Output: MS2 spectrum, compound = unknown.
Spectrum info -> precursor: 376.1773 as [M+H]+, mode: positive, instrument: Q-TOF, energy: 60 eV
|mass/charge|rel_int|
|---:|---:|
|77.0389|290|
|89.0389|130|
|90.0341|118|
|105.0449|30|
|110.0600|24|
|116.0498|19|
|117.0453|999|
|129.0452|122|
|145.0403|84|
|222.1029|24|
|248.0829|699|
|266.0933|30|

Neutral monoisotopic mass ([M+H]+): 376.1773 - 1.0073 = 375.1700 Da
There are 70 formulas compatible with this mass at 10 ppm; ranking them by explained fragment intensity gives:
C12H23FN9O2P +1.0 ppm, 100%
C21H21N5O2 +1.3 ppm, 100%
C16H22ClN9 +3.6 ppm, 100%
C13H23ClFN9O +0.6 ppm, 92%
C13H25N7O4S +3.1 ppm, 92%
Fragment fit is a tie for C21H21N5O2 and C16H22ClN9. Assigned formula C21H21N5O2 (+1.3 ppm, RDBE 14).
Explained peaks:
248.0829 C15H10N3O+, loss of C6H12N2O
129.0452 C8H5N2+, loss of C13H17N3O2
90.0341 C6H4N+, loss of C15H18N4O2
77.0389 C6H5+, loss of C15H17N5O2; phenyl
For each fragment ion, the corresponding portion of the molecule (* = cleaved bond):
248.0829 *C(=O)c1nc(-c2ccccc2)n(-c2ccccc2)n1
Verdict: NC(=O)C1CCCCN1C(=O)c1nc(-c2ccccc2)n(-c2ccccc2)n1 (formula C21H21N5O2).
